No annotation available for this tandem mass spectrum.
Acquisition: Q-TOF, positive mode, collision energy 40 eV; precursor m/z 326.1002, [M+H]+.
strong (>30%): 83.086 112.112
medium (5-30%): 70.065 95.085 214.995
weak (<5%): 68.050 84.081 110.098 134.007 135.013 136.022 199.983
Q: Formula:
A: C14H19N3O2S2
Q: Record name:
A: N-(3,3-dimethylpiperidin-4-yl)thieno[3,2-b]pyridine-6-sulfonamide
Q: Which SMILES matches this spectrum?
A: CC1(C)CNCCC1NS(=O)(=O)c1cnc2ccsc2c1
